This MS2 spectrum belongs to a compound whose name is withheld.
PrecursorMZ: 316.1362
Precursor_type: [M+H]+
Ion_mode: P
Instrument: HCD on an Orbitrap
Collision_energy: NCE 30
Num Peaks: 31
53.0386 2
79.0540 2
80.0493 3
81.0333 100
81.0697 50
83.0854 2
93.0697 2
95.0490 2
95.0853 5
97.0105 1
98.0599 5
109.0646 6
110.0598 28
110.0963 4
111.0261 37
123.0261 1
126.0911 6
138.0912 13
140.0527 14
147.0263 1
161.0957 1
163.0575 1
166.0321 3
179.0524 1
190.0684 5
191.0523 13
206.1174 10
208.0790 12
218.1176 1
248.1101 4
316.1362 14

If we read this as [M+H]+, the neutral should be 316.1362 - 1.0073 = 315.1289 Da.
The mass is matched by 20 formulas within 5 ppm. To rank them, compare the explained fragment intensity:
C18H21NO2S -1.2 ppm, 100%
C15H22FNO3S -4.8 ppm, 100%
C8H19F2N7O2S +0.1 ppm, 99%
C9H23FN5O2PS -1.5 ppm, 99%
Fragment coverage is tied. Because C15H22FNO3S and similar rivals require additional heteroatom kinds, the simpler C18H21NO2S is chosen (-1.2 ppm; RDBE 9).
Assigned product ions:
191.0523 C11H11OS+, loss of C7H11NO
140.0527 C7H10NS+, loss of C11H12O2
138.0912 C8H12NO+, loss of C10H10OS
111.0261 C6H7S+, loss of C12H15NO2
110.0598 C6H8NO+, loss of C12H14OS
81.0697 C6H9+, loss of C12H13NO2S
81.0333 C5H5O+, loss of C13H17NOS
Answer: C18H21NO2S, N(CCc1cccs1)(Cc1ccoc1)C(=O)C1CC=CCC1
